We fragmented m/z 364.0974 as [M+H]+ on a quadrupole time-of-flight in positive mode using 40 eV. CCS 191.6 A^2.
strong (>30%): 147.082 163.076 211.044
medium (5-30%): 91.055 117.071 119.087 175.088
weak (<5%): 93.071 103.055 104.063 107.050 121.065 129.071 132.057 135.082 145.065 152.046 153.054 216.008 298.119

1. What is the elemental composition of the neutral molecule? C16H17N3O5S
2. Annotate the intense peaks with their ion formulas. 211.044 C10H11O3S+; 147.082 C10H11O+; 119.087 C9H11+
3. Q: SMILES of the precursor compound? CC1(C)Cc2cc(S(=O)(=O)NCc3ncc(C(=O)O)cn3)ccc2O1
